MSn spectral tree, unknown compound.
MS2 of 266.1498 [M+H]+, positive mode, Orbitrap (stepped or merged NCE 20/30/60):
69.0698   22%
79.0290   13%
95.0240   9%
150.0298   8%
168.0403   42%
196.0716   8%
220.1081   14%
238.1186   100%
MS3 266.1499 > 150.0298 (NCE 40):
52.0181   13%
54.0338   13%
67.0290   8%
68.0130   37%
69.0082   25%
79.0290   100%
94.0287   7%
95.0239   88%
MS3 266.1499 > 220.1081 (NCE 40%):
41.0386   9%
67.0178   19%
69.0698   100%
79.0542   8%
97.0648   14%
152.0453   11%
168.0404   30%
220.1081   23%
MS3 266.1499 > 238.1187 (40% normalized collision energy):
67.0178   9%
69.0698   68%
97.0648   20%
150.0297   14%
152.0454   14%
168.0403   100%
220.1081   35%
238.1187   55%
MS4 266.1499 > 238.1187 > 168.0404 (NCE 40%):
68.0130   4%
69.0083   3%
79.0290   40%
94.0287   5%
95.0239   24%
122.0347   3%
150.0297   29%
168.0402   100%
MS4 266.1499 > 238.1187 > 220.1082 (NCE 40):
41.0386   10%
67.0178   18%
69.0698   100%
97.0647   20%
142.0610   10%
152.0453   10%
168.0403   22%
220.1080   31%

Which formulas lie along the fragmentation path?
C13H20N3O3+ -(C7H16O)-> C6H4N3O2+
C13H20N3O3+ -(C2H6O)-> C11H14N3O2+
C13H20N3O3+ -(C2H4)-> C11H16N3O3+ -(C5H10)-> C6H6N3O3+
C13H20N3O3+ -(C2H4)-> C11H16N3O3+ -(H2O)-> C11H14N3O2+
Give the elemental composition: C13H19N3O3
Predicted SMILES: CCOC(=O)c1[nH]nc(NC(=O)C(C)C2CC2)c1C
